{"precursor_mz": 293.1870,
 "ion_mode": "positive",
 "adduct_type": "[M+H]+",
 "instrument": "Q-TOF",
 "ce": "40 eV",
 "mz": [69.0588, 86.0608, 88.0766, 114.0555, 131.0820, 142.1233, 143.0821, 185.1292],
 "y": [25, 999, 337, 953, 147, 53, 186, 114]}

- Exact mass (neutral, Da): 292.1787
- Determine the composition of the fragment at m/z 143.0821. C6H11N2O2+
- Proposed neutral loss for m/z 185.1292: C7H8O
- Based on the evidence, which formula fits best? C16H24N2O3
- Which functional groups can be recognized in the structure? urea; benzene ring
- Structure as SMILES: c1(C)ccccc1OC(CC)CNC(=O)N1CCCCO1
